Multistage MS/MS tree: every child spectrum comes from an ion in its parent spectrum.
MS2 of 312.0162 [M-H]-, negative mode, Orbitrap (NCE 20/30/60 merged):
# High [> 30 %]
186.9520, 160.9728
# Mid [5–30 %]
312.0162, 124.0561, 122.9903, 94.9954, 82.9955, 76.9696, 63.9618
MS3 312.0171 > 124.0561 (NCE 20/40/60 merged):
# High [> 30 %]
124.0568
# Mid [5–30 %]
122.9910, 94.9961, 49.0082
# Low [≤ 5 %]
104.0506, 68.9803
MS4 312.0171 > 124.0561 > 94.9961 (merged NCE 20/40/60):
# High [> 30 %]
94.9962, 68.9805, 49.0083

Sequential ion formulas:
C13H11FNO3S2- -(C6H4O3S2)-> C7H7FN-
Top-ranked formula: C13H12FNO3S2. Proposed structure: Cc1ccc(F)cc1NC(=O)CS(=O)(=O)c1cccs1.
